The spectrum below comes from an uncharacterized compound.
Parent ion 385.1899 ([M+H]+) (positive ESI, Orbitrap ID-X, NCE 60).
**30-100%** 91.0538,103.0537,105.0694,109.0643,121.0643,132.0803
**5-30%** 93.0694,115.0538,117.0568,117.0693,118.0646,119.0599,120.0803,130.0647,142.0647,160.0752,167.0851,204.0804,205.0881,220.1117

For [M+H]+ the neutral molecule weighs 385.1899 - 1.0073 = 384.1826.
The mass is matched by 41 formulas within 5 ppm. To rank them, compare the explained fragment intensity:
C18H21FN8O +1.0 ppm, 100%
C25H24N2O2 -3.0 ppm, 100%
C16H26FN6O2P -3.3 ppm, 100%
C15H22F2N8O2 -2.0 ppm, 98%
Result: C25H24N2O2 (-3.0 ppm, RDBE 15). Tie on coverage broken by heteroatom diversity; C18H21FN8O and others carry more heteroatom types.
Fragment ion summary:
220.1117 C16H14N+, loss of C9H11NO2
132.0803 C9H10N+, loss of C16H15NO2
121.0643 C8H9O+, loss of C17H16N2O
109.0643 C7H9O+, loss of C18H16N2O
105.0694 C8H9+, loss of C17H16N2O2
103.0537 C8H7+, loss of C17H18N2O2
91.0538 C7H7+, loss of C18H18N2O2; benzyl/tropylium
Putative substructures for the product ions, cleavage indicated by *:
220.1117 *CC(c1ccccc1)c1c[nH]c2ccccc12
132.0803 *C(*)c1c[nH]c2ccccc12
121.0643 *COc1cccc(C)c1
109.0643 *Oc1cccc(C)c1
Pretty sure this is c1(C(CNC(=O)COc2cccc(C)c2)c2ccccc2)c[nH]c2ccccc12 - formula checks out as C25H24N2O2.
Some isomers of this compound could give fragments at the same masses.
